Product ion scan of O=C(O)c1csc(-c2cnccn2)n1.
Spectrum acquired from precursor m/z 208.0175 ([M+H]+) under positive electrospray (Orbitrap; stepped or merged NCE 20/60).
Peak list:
52.0179(3)
56.9791(29)
97.0393(13)
123.0008(8)
135.0009(7)
162.0119(5) <C7H4N3S+>
208.0175(100) <C8H6N3O2S+>
